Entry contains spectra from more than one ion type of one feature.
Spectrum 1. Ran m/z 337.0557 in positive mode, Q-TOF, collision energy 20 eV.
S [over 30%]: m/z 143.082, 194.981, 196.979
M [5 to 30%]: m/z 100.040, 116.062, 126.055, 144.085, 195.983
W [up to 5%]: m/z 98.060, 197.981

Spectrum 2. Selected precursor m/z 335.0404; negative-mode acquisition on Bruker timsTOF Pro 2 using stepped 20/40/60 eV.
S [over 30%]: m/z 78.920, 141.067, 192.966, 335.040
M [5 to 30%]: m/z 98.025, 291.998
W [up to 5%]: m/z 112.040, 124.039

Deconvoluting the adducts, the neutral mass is 336.0484 from 337.0557 as [M+H]+; 336.0477 from 335.0404 as [M-H]-.
What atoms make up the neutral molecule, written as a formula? C15H17BrN2O2
Fragment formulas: from the [M-H]- precursor, 291.998 C13H11BrNO2-, 192.966 C9H6Br-, 141.067 C6H9N2O2-, 98.025 C4H4NO2-, 78.920 Br-
SMILES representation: N(C(=O)C1CC(=O)N(C)C1)C1CCc2c(Br)cccc21
Structure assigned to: N-(4-bromo-2,3-dihydro-1H-inden-1-yl)-1-methyl-5-oxopyrrolidine-3-carboxamide
